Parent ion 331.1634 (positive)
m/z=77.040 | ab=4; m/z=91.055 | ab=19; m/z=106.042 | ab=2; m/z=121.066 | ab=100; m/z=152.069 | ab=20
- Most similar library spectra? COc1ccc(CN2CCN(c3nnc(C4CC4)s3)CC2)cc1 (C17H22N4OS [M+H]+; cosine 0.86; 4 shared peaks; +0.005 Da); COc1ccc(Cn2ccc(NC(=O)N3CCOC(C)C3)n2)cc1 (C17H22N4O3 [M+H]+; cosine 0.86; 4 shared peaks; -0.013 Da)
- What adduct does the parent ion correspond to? [M+H]+
- Possible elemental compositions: C9H21F3N8S (-0.2 ppm), C16H21F3N2O2 (+1.9 ppm), C10H26N4O6S (-3.6 ppm); 46 CHNOPSFCl formulas within 10 ppm
- Determine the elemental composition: C16H21F3N2O2
- Proper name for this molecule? 1-(5-{[(3-methoxyphenyl)methyl]amino}-2-(trifluoromethyl)piperidin-1-yl)ethan-1-one
- Identify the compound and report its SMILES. COc1cccc(CNC2CCC(C(F)(F)F)N(C(C)=O)C2)c1
- Instrument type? Bruker timsTOF Pro 2
- Which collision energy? 40 eV
- CCS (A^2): 177.5
